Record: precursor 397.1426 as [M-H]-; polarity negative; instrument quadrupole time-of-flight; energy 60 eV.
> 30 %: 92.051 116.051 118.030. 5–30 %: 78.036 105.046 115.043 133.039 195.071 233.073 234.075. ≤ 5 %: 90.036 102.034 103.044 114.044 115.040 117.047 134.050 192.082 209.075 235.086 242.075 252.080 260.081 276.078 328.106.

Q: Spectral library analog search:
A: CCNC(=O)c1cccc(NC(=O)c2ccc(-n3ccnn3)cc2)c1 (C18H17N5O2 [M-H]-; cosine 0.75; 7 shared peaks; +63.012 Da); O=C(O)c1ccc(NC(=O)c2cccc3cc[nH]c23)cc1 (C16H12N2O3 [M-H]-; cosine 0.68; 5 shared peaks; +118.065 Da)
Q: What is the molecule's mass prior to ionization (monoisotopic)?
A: 398.1491
Q: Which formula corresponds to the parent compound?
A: C22H18N6O2
Q: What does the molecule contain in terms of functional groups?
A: amide; benzene ring; pyridine
Q: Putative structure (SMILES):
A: O=C(NCc1ccncc1)c1ccc(NC(=O)c2cccc(-n3ccnn3)c2)cc1
Q: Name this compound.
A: N-(4-{[(pyridin-4-yl)methyl]carbamoyl}phenyl)-3-(1H-1,2,3-triazol-1-yl)benzamide
